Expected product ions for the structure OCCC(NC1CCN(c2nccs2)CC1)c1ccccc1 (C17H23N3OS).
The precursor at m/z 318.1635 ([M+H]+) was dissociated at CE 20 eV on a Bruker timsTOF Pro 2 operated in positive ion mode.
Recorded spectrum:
318.1646,63 [C17H24N3OS+]
184.0906,100 [C8H14N3S+]
167.0643,18 [C8H11N2S+]
135.0811,17 [C9H11O+]
117.0701,22 [C9H9+]
105.0704,35 [C8H9+]
91.0545,27 [C7H7+]
